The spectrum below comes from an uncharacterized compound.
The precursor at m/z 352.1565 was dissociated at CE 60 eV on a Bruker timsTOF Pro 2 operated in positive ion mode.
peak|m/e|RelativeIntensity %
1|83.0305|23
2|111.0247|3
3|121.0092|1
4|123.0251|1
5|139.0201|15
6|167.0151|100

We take [M+H]+, so the intact neutral weighs 352.1565 - 1.0073 = 351.1492 Da.
Within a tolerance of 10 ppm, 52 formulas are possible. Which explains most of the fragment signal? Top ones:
C15H23F2NO6 -0.3 ppm, 100%
C18H22FNO5 +2.9 ppm, 100%
C16H19F2N5O2 -4.2 ppm, 100%
Both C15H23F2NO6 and C18H22FNO5 rationalize the MS/MS pattern to the same extent, and the correct formula is C18H22FNO5 (+2.9 ppm, RDBE 8).
Formulas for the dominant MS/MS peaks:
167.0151 C8H4FO3+, loss of C10H19NO2
139.0201 C7H4FO2+, loss of C11H19NO3
Annotated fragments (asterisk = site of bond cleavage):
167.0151 *C(=O)c1ccc(C(=O)O)cc1F
139.0201 *c1ccc(C(=O)O)cc1F
The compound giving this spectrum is 3-fluoro-4-{4-[(oxolan-3-yl)methoxy]piperidine-1-carbonyl}benzoic acid, C18H22FNO5, SMILES O=C(O)c1ccc(C(=O)N2CCC(OCC3CCOC3)CC2)c(F)c1.
